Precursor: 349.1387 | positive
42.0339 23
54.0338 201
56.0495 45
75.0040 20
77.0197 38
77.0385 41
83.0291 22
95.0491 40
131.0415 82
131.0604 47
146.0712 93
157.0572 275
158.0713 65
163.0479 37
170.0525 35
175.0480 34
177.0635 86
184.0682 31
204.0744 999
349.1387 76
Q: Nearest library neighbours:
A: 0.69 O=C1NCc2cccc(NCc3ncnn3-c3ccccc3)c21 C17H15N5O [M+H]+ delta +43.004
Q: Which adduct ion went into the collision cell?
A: [M+H]+
Q: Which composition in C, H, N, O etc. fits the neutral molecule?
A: C16H15F3N6
Q: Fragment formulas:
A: 204.0744 C8H9F3N3+, 177.0635 C7H8F3N2+, 158.0713 C9H8N3+, 157.0572 C7H7F2N2+, 146.0712 C8H8N3+, 131.0415 C5H5F2N2+, 56.0495 C3H6N+, 54.0338 C3H4N+
Q: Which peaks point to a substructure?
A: 77.0385 = phenyl
Q: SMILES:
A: FC(F)(F)c1cc2n(n1)CCN(Cc1nncn1-c1ccccc1)C2
Q: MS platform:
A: Orbitrap ID-X, MSn scans merged into one pseudo-MS2
Q: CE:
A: merged NCE 20/30/40/60
